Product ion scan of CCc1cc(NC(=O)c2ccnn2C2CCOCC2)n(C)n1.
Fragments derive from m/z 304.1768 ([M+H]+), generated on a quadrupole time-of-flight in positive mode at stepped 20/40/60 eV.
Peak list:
69.045 2
83.050 15
95.024 14
124.051 9
126.103 22
138.103 4
152.082 31
220.120 30
232.120 6
304.178 100
Collision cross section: 182.1
